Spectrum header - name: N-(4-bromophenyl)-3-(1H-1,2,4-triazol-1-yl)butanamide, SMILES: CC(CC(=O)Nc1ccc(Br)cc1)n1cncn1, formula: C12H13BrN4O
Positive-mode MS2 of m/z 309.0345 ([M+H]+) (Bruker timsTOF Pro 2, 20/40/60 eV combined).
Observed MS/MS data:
mz=169.9607 int=100 (C6H5BrN+)
mz=197.9559 int=58 (C7H5BrNO+)
mz=240.0027 int=50 (C10H11BrNO+)
mz=91.0423 int=45 (C6H5N+)
mz=70.0405 int=44 (C2H4N3+)
mz=309.0356 int=26 (C12H14BrN4O+)
mz=161.0843 int=14
mz=93.0577 int=9 (C6H7N+)
mz=146.0604 int=9
mz=142.9498 int=9
mz=154.9496 int=8 (C6H4Br+)
Ion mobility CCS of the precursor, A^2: 169.6
